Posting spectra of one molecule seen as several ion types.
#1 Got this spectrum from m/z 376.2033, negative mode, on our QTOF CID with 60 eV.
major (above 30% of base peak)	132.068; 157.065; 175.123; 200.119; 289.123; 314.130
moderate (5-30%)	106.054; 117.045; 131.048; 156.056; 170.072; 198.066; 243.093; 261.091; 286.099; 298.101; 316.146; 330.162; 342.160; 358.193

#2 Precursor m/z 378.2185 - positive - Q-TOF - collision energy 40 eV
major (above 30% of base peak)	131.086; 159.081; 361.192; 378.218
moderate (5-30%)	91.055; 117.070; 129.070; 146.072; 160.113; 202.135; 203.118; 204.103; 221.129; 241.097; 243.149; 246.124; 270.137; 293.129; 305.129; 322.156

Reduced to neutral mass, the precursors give 377.2106 from 376.2033 as [M-H]-; 377.2112 from 378.2185 as [M+H]+.
1. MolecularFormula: C23H27N3O2
2. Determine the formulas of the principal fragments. from the [M-H]- precursor, 314.130 C20H16N3O-; 200.119 C12H14N3-; 175.123 C11H15N2-; 157.065 C11H9O-; 132.068 C8H8N2-
3. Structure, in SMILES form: NC(=O)c1cc(N2CCCCC2)ccc1NC(=O)C1(Cc2ccccc2)CC1
